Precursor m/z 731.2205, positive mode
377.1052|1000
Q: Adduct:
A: [2M+Na]+
Q: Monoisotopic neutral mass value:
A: 354.1150
Q: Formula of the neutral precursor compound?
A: C18H18N4O2S
Q: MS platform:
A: Bruker timsTOF Pro 2
Q: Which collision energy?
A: 20 eV
Q: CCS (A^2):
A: 259.6
